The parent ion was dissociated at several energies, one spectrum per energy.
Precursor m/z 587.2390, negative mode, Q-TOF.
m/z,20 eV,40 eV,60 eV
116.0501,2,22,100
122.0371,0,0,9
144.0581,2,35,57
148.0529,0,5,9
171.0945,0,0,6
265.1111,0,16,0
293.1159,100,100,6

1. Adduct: [2M-H]-
2. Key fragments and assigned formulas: 293.1159 C15H13N6O-; 144.0581 C8H6N3-
3. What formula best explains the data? C15H14N6O
4. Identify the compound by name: 4-phenyl-1-[1-(1H-pyrazole-3-carbonyl)azetidin-3-yl]-1H-1,2,3-triazole
5. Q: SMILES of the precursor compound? O=C(c1cc[nH]n1)N1CC(n2cc(-c3ccccc3)nn2)C1
